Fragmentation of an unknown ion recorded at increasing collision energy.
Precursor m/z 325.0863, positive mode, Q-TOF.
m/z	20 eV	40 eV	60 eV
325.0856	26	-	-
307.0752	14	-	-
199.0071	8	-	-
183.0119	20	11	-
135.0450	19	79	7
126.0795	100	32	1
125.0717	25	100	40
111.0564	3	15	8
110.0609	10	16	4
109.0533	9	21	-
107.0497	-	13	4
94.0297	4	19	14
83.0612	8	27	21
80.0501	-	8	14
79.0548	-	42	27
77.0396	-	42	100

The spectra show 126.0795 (C6H10N2O+) as the strongest signal at low energy, with 77.0396 (C6H5+) taking its place at high energy.
Determine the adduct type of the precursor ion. [M+H]+. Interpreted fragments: 307.0752 C14H15N2O4S+, 183.0119 C8H7O3S+, 135.0450 C8H7O2+, 126.0795 C6H10N2O+, 125.0717 C6H9N2O+, 111.0564 C5H7N2O+, 110.0609 C6H8NO+, 109.0533 C6H7NO+. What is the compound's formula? C14H16N2O5S. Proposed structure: CCc1noc(C)c1NS(=O)(=O)c1ccc(C(=O)O)c(C)c1.
